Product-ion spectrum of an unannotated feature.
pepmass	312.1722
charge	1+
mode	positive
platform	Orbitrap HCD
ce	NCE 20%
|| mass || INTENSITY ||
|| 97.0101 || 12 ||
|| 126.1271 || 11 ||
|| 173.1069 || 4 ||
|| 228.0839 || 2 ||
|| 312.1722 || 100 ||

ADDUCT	[M+H]+
FORMULA	C17H26ClNO2
SMILES	Cc1cc(Cl)ccc1OCCOCCN1CCC(C)CC1
